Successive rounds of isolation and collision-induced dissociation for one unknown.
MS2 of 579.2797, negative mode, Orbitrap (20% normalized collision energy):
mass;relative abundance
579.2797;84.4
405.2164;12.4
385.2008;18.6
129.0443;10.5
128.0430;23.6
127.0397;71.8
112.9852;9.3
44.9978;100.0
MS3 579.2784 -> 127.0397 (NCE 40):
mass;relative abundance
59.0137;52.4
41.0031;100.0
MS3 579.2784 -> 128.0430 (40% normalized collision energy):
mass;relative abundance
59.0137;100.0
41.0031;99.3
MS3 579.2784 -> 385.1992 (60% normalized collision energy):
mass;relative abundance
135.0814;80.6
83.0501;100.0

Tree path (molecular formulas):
C30H43O11- -(C24H36O8)-> C6H7O3-
C30H43O11- -(C7H14O6)-> C23H29O5-
Note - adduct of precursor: [M+HCOO]-. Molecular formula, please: C29H42O9. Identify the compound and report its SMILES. CC1OC(OC2CCC3(C=O)C4CCC5(C)C(C6=CC(=O)OC6)CCC5(O)C4CCC3(O)C2)CC(O)C1O.
